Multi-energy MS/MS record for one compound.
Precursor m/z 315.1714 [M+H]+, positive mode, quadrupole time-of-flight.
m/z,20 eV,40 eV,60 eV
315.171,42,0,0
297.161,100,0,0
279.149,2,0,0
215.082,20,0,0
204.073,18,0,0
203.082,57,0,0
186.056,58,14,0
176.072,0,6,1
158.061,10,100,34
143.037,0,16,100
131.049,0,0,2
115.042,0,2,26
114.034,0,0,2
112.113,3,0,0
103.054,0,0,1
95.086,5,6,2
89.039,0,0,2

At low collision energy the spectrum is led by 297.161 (C18H21N2O2+); at high energy, 143.037 (C9H5NO+) takes over.
1. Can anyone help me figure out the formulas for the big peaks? 297.161 C18H21N2O2+; 215.082 C12H11N2O2+; 203.082 C11H11N2O2+; 186.056 C11H8NO2+; 158.061 C10H8NO+; 143.037 C9H5NO+; 115.042 C8H5N+
2. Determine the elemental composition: C18H22N2O3
3. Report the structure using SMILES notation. COc1nc(C(=O)NCC2CCCCC2O)cc2ccccc12
